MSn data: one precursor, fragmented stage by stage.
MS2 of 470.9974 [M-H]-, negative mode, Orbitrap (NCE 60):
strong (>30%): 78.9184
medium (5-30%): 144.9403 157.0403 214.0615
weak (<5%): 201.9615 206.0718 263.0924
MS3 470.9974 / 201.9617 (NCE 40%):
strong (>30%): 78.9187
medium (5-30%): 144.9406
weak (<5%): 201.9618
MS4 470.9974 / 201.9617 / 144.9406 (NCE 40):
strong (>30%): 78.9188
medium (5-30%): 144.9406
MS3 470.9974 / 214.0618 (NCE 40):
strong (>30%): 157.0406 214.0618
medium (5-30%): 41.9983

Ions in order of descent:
C19H13BrClN6O2-, minus C8H5BrClN3 gives C11H8N3O2-
formula: C19H14BrClN6O2
class: Benzene and substituted derivatives / Anilides
name: Cyantraniliprole
smiles: Brc1cc(C(=O)Nc2c(C)cc(C#N)cc2C(=O)NC)n(-c2ncccc2Cl)n1
